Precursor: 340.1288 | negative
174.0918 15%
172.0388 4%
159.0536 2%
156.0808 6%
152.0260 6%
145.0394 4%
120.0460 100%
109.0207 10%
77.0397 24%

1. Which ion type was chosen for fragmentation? [M-H]-
2. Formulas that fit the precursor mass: C11H16FN9O3 (+0.2 ppm), C16H18F3N3O2 (+2.8 ppm), C10H20F5N3O4 (-3.9 ppm), C16H24ClN3OS (+9.4 ppm); 57 CHNOPSFCl formulas within 10 ppm
3. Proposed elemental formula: C16H18F3N3O2
4. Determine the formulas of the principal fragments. 174.0918 C11H12NO-, 156.0808 C11H10N-, 152.0260 C9H2N3-, 120.0460 C7H6NO-, 77.0397 C6H5-
5. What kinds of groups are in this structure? amide; benzene ring; trifluoromethyl
6. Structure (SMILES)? CC(C)C(NC(=O)c1ccccc1)c1nc(CCC(F)(F)F)no1
7. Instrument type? Bruker timsTOF Pro 2
8. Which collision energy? 40 eV
9. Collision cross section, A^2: 183.1
